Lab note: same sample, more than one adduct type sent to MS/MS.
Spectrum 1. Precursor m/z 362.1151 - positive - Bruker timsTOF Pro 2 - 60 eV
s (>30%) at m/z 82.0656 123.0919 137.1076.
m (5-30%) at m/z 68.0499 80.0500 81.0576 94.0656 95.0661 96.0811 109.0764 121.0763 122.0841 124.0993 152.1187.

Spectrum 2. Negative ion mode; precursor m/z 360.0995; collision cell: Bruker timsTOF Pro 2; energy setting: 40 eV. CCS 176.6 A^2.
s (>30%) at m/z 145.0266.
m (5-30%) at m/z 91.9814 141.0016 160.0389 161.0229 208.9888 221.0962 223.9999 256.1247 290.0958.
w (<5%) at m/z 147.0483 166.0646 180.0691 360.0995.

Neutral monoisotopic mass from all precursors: 361.1078 from 362.1151 as [M+H]+; 361.1068 from 360.0995 as [M-H]-.
Formula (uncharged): C15H18F3N3O2S
Major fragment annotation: from the [M-H]- precursor, 290.0958 C14H16N3O2S-; 223.9999 C7H5F3NO2S-; 208.9888 C7H4F3O2S-; 145.0266 C7H4F3-; 141.0016 C6H5O2S-
Tentative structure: Cc1nn(C)c(C)c1CCNS(=O)(=O)c1ccccc1C(F)(F)F
